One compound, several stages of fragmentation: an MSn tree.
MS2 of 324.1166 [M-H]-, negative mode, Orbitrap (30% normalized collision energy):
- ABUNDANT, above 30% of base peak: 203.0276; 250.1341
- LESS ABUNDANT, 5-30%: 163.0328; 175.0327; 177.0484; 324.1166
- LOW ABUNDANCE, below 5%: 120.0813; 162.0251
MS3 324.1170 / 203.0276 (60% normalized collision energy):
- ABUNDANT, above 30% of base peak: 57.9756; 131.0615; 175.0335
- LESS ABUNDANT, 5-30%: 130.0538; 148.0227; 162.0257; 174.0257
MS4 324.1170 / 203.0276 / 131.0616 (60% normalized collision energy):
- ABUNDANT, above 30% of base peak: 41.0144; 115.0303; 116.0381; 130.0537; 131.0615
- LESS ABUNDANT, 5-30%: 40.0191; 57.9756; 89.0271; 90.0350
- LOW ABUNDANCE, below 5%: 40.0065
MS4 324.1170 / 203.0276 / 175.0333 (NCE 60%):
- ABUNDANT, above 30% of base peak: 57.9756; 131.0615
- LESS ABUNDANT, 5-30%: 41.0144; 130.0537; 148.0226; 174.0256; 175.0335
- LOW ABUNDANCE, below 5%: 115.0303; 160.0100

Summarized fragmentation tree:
C18H18N3OS-, minus C8H11N gives C10H7N2OS-, minus C2OS gives C8H7N2-
C18H18N3OS-, minus C8H11N gives C10H7N2OS-, minus CO gives C9H7N2S-
{"formula": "C18H19N3OS", "smiles": "c1c(C)ccc2nc(SCC(=O)Nc3ccc(C)c(C)c3)[nH]c12"}
